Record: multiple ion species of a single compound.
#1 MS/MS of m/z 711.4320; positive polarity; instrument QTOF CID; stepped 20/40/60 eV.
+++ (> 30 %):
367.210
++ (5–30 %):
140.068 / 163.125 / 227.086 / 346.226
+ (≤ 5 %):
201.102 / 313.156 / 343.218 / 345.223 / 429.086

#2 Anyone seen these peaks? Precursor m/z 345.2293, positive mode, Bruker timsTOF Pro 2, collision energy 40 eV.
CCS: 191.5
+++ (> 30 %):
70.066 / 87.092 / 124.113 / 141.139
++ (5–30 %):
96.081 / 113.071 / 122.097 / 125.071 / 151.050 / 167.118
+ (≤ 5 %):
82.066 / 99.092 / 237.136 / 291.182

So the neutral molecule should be 344.2214 from 711.4320 as [2M+Na]+, 344.2220 from 345.2293 as [M+H]+.
formula	C19H28N4O2
fragments	from the [M+H]+ precursor, 167.118 C9H15N2O+; 141.139 C8H17N2+; 124.113 C8H14N+; 87.092 C4H11N2+; 70.066 C4H8N+
smiles	O=C(NCc1ccnc(OCC2CC2)c1)NC1CCN(CC2CC2)C1
